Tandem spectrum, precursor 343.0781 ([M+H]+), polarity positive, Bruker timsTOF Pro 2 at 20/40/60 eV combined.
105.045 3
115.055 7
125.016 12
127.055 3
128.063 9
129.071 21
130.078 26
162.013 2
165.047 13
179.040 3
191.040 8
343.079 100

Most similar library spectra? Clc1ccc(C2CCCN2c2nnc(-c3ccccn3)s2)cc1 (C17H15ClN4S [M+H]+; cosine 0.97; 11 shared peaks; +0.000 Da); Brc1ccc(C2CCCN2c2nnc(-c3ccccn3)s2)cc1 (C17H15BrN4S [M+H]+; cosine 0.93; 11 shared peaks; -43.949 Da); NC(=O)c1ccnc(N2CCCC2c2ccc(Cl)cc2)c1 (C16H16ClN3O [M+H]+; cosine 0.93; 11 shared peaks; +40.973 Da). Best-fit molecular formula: C17H15ClN4S. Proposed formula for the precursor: C17H16ClN4S+. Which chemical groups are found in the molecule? benzene ring; pyridine; pyrrolidine; aryl chloride. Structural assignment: Clc1cccc(C2CCCN2c2nnc(-c3ccccn3)s2)c1.
